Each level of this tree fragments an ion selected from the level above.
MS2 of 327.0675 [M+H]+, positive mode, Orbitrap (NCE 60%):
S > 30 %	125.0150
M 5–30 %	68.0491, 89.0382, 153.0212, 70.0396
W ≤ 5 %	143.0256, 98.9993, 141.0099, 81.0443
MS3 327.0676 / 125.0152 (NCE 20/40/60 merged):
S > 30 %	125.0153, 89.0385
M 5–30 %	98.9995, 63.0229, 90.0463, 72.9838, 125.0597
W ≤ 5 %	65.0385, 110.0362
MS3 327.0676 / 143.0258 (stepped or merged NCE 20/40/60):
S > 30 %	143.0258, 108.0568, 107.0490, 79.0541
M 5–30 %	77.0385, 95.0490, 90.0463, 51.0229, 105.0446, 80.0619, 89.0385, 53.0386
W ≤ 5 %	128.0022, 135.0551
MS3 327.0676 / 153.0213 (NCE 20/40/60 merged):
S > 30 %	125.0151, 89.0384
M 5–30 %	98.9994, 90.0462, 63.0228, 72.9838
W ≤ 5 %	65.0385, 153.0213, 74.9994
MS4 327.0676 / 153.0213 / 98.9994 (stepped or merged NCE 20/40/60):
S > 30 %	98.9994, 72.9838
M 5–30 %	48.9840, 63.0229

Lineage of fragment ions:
C13H16ClN4O2S+, minus C6H10N4O2S gives C7H6Cl+
formula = C13H15ClN4O2S
smiles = c1(Cl)ccc(C)c(S(=O)(=O)N2CCC(n3ccnn3)C2)c1
